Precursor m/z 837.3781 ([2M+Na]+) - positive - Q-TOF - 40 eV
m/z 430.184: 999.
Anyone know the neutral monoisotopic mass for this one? 407.1933. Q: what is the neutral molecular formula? C20H24F3N5O. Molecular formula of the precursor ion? C40H48F6N10NaO2+. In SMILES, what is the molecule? O=C(c1cccnc1N1CCCCC1)N1CCCC(n2nccc2C(F)(F)F)C1.
